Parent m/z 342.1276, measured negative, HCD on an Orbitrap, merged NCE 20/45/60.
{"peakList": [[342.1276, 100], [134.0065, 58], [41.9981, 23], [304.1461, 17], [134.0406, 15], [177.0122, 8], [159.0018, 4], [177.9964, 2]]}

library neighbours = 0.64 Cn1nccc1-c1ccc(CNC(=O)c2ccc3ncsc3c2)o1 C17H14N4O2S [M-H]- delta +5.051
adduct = [M-H]-
candidate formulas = C17H23ClFNO3 (-0.5 ppm), C18H21N3O2S (-1.7 ppm), C12H20F3N3O5 (-1.8 ppm), C14H24ClF2NO4 (-3.8 ppm); 30 CHNOPSFCl formulas within 5 ppm
formula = C18H21N3O2S
smiles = O=C(NC1CC(=O)N(C2CCCCC2)C1)c1cnc2ccsc2c1
